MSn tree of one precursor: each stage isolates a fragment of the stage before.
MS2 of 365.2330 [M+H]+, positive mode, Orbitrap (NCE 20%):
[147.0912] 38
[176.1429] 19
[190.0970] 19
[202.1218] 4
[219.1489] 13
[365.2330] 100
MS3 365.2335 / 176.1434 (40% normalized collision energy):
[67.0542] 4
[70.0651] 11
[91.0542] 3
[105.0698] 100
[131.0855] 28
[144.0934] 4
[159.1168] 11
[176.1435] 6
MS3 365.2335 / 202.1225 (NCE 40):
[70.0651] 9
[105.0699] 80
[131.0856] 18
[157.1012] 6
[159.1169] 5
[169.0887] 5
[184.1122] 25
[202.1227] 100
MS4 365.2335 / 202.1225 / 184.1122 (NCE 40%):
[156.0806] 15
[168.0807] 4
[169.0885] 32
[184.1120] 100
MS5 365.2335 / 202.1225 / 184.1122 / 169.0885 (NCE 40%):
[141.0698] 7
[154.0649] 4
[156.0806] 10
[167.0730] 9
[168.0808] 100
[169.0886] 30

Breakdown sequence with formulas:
C22H29N4O+, minus C10H11N3O gives C12H18N+
C22H29N4O+, minus C9H13N3 gives C13H16NO+, minus H2O gives C13H14N+, minus CH3 gives C12H11N+
1. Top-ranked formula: C22H28N4O
2. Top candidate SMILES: Cc1ccc(CC2CCCN2C(=O)NC2CCCc3nc(C)ncc32)cc1
